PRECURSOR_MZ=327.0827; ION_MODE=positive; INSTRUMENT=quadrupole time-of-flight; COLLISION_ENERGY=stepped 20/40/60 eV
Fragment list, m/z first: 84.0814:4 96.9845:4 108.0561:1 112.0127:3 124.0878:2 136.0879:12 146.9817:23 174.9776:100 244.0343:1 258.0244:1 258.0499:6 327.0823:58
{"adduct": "[M+H]+", "neutral_mass": "326.0746", "precursor_ion": "C14H14ClF2N4O+", "fragments": "258.0499 C12H11ClF2NO+, 174.9776 C7H2ClF2O+, 146.9817 C6H2ClF2+, 84.0814 C5H10N+", "diagnostic_ions": "84.0814 = tetrahydropyridinium (piperidine type)", "formula": "C14H13ClF2N4O", "rdbe": "9", "groups": "amide; benzene ring; piperidine; aryl fluoride; aryl chloride", "smiles": "O=C(c1ccc(F)c(Cl)c1F)N1CCCCC1c1nc[nH]n1", "name": "1-(3-chloro-2,4-difluorobenzoyl)-2-(1H-1,2,4-triazol-3-yl)piperidine"}
